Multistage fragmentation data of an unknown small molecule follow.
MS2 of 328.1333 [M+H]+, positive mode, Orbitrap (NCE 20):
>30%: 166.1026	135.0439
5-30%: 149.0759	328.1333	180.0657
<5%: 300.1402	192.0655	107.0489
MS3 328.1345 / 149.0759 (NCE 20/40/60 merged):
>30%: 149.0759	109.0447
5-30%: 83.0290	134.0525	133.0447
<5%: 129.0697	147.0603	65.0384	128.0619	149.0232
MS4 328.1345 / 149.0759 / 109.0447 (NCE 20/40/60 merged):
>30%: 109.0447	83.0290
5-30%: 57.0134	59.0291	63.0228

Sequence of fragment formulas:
C19H19FNO3+, minus C9H9NO3 gives C10H10F+, minus C3H4 gives C7H6F+
Q: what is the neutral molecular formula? C19H18FNO3. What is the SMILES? c1cccc2c1OCC(C(=O)NCC1(c3ccc(F)cc3)CC1)O2.
